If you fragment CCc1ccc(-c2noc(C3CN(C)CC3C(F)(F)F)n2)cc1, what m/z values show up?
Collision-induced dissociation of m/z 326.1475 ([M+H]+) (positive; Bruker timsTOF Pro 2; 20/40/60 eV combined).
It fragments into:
m/z                   Relative intensity
326.1484              999
152.0690              548
180.0643              452
159.0925              148
112.0564              123
137.0215              95
103.0361              93
109.0267              86
105.0706              67
89.0201               64
160.0580              61
79.0546               60
178.0482              52
150.0535              52
132.0628              50
147.0924              43
Ion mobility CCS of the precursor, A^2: 181.8
